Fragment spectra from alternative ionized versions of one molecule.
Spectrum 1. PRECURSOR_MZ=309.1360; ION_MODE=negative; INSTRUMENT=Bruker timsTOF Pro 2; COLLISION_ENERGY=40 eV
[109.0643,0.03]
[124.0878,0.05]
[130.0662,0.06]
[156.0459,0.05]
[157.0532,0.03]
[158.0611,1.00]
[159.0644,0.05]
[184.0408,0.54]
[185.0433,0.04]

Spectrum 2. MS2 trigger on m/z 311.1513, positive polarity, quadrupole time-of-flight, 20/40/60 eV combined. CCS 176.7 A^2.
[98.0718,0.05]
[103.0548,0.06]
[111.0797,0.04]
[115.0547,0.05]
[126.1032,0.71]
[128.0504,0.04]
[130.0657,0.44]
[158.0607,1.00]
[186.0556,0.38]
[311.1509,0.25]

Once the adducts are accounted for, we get 310.1433 from 309.1360 as [M-H]-, 310.1440 from 311.1513 as [M+H]+.
What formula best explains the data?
C17H18N4O2
Key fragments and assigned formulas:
from the [M-H]- precursor, 184.0408 C11H6NO2-, 158.0611 C10H8NO-, 156.0459 C10H6NO-, 130.0662 C9H8N-, 124.0878 C6H10N3-
Tentative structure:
CCc1cc(NC(=O)Cc2cc3ccccc3[nH]c2=O)n(C)n1
